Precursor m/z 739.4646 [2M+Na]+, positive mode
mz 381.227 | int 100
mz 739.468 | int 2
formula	C20H30N4O2
precursor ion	C40H60N8NaO4+
fragments	381.227 C20H30N4NaO2+
instrument	Bruker timsTOF Pro 2
collision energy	20/40/60 eV combined
ccs	280.0
